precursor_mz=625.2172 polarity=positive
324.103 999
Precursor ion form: [2M+Na]+. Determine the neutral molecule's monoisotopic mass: 301.1136. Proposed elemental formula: C17H19NO2S. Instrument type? Bruker timsTOF Pro 2. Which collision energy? 40 eV. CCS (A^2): 284.8.
